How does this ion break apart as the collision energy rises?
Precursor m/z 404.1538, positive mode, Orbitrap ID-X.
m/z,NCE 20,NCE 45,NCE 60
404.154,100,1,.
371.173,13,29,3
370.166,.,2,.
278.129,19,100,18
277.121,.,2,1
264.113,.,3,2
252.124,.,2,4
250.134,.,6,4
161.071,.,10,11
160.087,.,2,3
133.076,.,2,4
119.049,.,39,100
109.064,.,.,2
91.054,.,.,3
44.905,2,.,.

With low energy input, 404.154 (C22H22N5OS+) is the prominent product ion; with high energy input, 119.049 (C8H7O+) is.
Ionization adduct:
[M+H]+
Molecular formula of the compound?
C22H21N5OS
Enter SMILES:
Cc1ccc(C(=O)Nc2ccc3c(c2)nc(CSc2nccc(C)n2)n3C)cc1
Which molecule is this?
4-methyl-N-(1-methyl-2-{[(4-methyl-2-pyrimidinyl)sulfanyl]methyl}-1H-benzimidazol-5-yl)benzamide
